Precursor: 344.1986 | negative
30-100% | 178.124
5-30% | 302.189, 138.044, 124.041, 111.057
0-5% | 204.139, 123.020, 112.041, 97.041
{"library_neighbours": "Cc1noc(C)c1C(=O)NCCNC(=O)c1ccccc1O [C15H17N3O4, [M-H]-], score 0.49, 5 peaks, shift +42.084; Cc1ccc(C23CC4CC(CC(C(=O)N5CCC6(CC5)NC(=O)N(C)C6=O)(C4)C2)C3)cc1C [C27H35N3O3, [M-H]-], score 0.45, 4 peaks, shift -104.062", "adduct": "[M-H]-", "neutral_mass": "345.2052", "candidate_formulas": "C11H29ClFN7O2 (+1.0 ppm), C19H27N3O3 (+1.8 ppm), C9H28FN9O2S (-3.5 ppm), C12H24FN9O2 (+6.3 ppm); 27 CHNOPSFCl formulas within 10 ppm", "formula": "C19H27N3O3", "fragments": "302.189 C17H24N3O2-; 178.124 C11H16NO-; 138.044 C6H6N2O2-", "smiles": "Cc1noc(C)c1NC(=O)CCNC(=O)C12CC3CC(CC(C3)C1)C2", "instrument": "Bruker timsTOF Pro 2", "collision_energy": "40 eV", "ccs": "188.6"}
